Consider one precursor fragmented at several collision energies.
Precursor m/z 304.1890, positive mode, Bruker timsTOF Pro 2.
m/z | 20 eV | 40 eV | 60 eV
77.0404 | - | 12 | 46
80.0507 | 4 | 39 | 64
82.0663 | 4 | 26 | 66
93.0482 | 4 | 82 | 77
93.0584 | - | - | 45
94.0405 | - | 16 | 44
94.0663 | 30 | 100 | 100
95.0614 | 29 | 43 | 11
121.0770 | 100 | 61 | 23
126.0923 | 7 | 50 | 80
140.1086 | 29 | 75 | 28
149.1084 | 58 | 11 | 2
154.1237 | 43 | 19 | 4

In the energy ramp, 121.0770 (C7H9N2+) starts as the base peak and 94.0663 (C6H8N+) ends as it.
Q: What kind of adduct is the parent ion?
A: [M+H]+
Q: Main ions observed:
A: 154.1237 C9H16NO+, 149.1084 C9H13N2+, 140.1086 C8H14NO+, 126.0923 C7H12NO+, 121.0770 C7H9N2+, 95.0614 C5H7N2+, 94.0663 C6H8N+, 93.0584 C6H7N+
Q: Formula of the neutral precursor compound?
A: C14H21N7O
Q: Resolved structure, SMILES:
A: CC1CN(C2CCN(c3ccc4nnnn4n3)CC2)CCO1
